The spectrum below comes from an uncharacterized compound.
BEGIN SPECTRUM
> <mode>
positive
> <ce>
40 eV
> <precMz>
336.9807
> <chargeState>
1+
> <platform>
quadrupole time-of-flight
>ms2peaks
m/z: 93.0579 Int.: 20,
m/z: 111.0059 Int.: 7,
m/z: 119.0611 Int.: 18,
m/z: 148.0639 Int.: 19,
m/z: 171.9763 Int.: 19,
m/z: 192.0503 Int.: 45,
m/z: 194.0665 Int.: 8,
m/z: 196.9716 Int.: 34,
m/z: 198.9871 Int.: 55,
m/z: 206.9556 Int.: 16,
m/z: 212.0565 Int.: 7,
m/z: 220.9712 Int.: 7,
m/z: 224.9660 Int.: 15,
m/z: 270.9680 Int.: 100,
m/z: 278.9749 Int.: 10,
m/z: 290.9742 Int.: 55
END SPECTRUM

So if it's [M+H]+, the molecule itself is 336.9807 - 1.0073 = 335.9734 Da.
Elemental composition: C11H8BrF3N2O2, +3.9 ppm, RDBE 7.
Annotated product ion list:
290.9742 C10H7BrF3N2+, loss of CH2O2
278.9749 C9H7BrF3N2+, loss of C2H2O2
270.9680 C10H6BrF2N2+, loss of CH3FO2
224.9660 C8H6BrN2O+, loss of C3H3F3O
220.9712 C9H6BrN2+, loss of C2H3F3O2
212.0565 C10H7F3N2+, loss of CH2BrO2
206.9556 C8H4BrN2+, loss of C3H5F3O2
198.9871 C7H8BrN2+, loss of C4HF3O2
111.0059 C3H2F3O+, loss of C8H7BrN2O
Explained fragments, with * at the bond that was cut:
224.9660 *N1CC(=O)Nc2ccc(Br)cc21
111.0059 *C(=O)CC(F)(F)F
Structure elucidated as O=C1CN(C(=O)CC(F)(F)F)c2cc(Br)ccc2N1; its formula is C11H8BrF3N2O2.
